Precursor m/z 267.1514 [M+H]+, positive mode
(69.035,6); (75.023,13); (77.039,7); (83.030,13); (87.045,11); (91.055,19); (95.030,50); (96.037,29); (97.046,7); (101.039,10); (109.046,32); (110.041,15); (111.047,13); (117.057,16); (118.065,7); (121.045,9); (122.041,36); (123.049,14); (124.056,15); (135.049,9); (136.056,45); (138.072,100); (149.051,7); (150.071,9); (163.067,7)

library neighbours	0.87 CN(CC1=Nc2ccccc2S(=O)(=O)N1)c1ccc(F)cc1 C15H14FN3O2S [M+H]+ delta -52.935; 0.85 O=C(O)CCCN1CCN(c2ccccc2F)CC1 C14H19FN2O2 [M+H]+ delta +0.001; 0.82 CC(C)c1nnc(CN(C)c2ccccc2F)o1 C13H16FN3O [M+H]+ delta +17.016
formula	C14H19FN2O2
fragments	138.072 C8H9FN+, 136.056 C8H7FN+, 95.030 C6H4F+
smiles	O=C(O)CCCN1CCN(c2ccc(F)cc2)CC1
instrument	Bruker timsTOF Pro 2
collision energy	60 eV
ccs	161.8
